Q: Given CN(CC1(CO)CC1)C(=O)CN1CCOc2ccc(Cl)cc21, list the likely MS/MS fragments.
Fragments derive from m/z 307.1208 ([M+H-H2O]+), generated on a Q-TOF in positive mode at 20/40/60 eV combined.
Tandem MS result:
126.996 44 C6H4ClO+
154.007 12 C7H5ClNO+
182.034 36
307.124 100
